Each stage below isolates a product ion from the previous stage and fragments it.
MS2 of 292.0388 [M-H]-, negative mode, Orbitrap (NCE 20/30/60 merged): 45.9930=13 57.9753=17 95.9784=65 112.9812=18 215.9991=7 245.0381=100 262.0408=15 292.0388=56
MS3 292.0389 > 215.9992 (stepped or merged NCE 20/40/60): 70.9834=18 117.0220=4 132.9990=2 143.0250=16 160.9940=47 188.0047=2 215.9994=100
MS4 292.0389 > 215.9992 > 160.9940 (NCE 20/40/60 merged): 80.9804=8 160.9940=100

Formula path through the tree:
C12H10N3O4S- -(C2H6NO2)-> C10H4N2O2S- -(C2HNO)-> C8H3NOS-
Question: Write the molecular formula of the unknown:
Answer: C12H11N3O4S
Question: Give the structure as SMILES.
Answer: CCOc1ccc(C(=O)Nc2ncc([N+](=O)[O-])s2)cc1
